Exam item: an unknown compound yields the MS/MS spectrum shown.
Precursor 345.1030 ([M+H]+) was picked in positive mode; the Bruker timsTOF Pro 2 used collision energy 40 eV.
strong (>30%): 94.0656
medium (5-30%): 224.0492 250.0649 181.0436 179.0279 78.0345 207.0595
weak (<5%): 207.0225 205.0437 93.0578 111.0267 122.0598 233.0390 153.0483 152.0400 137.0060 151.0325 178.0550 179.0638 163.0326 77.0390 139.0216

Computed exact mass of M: 344.0943. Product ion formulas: 250.0649 C11H12N3O2S+; 224.0492 C9H10N3O2S+; 94.0656 C6H8N+. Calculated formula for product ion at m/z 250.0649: C11H12N3O2S+. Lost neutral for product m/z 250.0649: C5H5NO. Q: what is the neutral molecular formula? C16H16N4O3S. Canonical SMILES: C(C)(C(=O)Nc1nc(-c2cc(C(N)=O)oc2C)cs1)n1cccc1.
